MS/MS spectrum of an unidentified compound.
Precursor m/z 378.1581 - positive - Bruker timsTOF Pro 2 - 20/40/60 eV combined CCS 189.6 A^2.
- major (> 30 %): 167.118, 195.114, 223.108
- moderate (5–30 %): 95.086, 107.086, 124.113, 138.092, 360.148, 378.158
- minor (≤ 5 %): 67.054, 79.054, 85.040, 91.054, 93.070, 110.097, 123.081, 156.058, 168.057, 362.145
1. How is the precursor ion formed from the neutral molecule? [M+H]+
2. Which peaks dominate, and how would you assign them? 223.108 C11H15N2O3+, 167.118 C9H15N2O+, 138.092 C8H12NO+, 124.113 C8H14N+, 95.086 C7H11+
3. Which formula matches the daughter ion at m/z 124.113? C8H14N+
4. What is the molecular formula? C19H24ClN3O3
5. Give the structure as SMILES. Cc1cc(C)c(NC(=O)CN2C(=O)NC3(CCC(C)CC3)C2=O)c(Cl)c1
